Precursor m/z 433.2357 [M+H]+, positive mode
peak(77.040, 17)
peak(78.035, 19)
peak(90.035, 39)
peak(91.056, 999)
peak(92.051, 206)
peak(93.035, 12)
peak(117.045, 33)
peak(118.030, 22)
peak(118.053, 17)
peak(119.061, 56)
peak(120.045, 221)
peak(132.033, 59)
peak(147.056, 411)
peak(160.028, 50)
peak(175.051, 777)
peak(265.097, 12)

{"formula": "C24H28N6O2", "precursor_ion": "C24H29N6O2+", "fragments": "120.045 C7H6NO+; 92.051 C6H6N+; 91.056 C7H7+", "diagnostic_ions": "91.056 = benzyl/tropylium", "groups": "amide, methoxy, tertiary amine, benzene ring, piperidine, pyrrolidine", "smiles": "COc1ccc(C(=O)N2CCC3(CCN(Cc4ccccc4)C3)CC2)cc1-n1cnnn1", "instrument": "Bruker timsTOF Pro 2", "collision_energy": "60 eV", "ccs": "197.7"}
